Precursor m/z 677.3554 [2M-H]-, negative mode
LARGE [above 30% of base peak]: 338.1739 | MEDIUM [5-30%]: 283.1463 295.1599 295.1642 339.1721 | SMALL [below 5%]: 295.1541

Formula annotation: C17H21N7O. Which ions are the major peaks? 338.1739 C17H20N7O-. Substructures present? amide; benzene ring; pyrazole. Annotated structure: Cc1ccc(Cn2nc(C)c(CCC(=O)Nc3nnn[nH]3)c2C)cc1. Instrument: Bruker timsTOF Pro 2. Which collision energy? stepped 20/40/60 eV. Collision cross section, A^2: 252.3.
